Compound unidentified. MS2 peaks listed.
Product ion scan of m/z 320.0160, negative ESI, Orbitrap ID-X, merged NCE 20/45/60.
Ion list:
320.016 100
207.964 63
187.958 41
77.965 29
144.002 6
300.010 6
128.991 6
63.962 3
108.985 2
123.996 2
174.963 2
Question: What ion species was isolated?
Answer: [M-H]-
Question: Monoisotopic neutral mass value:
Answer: 321.0238
Question: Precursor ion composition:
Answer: C12H12ClFNO4S-
Question: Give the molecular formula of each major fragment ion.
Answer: 300.010 C12H11ClNO4S-, 207.964 C6H4ClFNO2S-, 187.958 C6H3ClNO2S-, 128.991 C6H3ClF-, 77.965 NO2S-, 63.962 O2S-
Question: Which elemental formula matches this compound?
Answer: C12H13ClFNO4S
Question: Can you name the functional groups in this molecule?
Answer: carboxylic acid, sulfonamide, benzene ring, aryl fluoride, aryl chloride
Question: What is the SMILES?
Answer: Fc1cc(Cl)ccc1S(=O)(=O)NC1CCC(C(=O)O)C1
